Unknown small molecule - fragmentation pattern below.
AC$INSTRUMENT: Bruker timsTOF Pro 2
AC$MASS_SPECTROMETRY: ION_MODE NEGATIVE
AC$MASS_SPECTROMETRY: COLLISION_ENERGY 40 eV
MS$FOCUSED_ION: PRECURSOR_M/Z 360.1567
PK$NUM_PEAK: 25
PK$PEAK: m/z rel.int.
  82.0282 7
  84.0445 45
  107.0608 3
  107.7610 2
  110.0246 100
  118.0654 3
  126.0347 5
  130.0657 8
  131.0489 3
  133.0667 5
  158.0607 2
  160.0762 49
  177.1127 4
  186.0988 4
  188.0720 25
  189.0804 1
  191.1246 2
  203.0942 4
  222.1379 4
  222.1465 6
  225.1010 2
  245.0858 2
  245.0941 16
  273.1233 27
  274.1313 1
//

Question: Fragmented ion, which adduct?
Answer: [M+HCOO]-
Question: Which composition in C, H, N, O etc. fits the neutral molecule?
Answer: C17H21N3O3
Question: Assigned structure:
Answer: N#CCC1(O)CCN(C(=O)NCc2cccc3c2CCOC3)C1
